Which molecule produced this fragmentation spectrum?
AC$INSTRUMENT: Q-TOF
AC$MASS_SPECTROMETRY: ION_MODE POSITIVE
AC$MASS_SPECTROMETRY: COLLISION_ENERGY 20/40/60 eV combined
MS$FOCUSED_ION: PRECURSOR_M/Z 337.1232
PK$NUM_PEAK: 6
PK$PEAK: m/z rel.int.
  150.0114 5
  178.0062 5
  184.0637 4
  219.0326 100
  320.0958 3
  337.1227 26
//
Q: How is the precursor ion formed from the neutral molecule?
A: [M+H]+
Q: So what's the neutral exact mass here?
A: 336.1153
Q: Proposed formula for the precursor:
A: C16H19ClFN4O+
Q: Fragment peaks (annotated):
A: 219.0326 C11H8ClN2O+
Q: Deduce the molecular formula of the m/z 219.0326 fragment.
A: C11H8ClN2O+
Q: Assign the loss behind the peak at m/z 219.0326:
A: C5H11FN2
Q: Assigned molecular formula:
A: C16H18ClFN4O
Q: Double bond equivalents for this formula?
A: 9
Q: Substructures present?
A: amide; secondary amine; benzene ring; pyrrolidine; pyrazole; aryl chloride
Q: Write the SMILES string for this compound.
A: Cn1cc(C(=O)NCC2CC(F)CN2)c(-c2ccccc2Cl)n1
